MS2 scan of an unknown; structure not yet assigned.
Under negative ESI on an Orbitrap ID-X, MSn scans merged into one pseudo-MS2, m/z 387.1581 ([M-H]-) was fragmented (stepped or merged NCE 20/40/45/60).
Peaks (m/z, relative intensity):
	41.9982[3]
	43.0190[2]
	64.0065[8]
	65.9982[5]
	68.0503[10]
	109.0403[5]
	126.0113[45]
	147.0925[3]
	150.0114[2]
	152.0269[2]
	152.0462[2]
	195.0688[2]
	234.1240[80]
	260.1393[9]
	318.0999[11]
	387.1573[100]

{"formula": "C20H25ClN4O2", "smiles": "O=c1cc(N2CCN(c3cccc(Cl)c3)CC2)[nH]c(=O)n1C1CCCCC1"}
